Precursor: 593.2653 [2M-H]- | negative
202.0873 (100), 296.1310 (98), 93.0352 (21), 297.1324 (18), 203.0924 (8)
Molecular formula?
C18H19NO3
Main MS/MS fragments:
296.1310 C18H18NO3-; 202.0873 C12H12NO2-; 93.0352 C6H5O-
Please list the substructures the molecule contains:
amide, phenol, benzene ring, pyrrolidine
Deduced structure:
Cc1ccc(C(=O)N2CCC(Oc3ccccc3)C2)cc1O
Instrument:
Bruker timsTOF Pro 2
Energy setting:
60 eV
CCS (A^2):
226.6
